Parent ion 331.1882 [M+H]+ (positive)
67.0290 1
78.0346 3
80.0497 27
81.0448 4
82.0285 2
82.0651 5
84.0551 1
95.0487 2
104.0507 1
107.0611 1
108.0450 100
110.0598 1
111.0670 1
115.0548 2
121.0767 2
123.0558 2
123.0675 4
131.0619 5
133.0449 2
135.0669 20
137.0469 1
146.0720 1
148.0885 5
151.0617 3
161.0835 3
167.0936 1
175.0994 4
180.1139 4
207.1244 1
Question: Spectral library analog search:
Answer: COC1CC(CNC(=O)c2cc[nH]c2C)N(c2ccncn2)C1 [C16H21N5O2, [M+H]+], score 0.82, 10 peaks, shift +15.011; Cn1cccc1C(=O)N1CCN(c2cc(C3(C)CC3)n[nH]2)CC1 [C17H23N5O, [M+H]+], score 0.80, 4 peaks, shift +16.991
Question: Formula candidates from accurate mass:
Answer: C16H22N6O2 (+1.5 ppm), C12H27FN2O7 (+2.1 ppm), C21H24F2O (+4.2 ppm); 36 CHNOPSFCl formulas within 10 ppm
Question: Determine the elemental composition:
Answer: C16H22N6O2
Question: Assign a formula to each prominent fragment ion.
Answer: 135.0669 C6H7N4+; 108.0450 C6H6NO+; 80.0497 C5H6N+
Question: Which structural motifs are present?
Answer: amide, methoxy, pyrrolidine, pyrimidine
Question: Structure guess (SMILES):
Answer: COC1CC(CNC(=O)c2cccn2C)N(c2cc(N)ncn2)C1
Question: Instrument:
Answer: Bruker timsTOF Pro 2
Question: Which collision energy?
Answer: 60 eV
Question: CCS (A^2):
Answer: 180.8
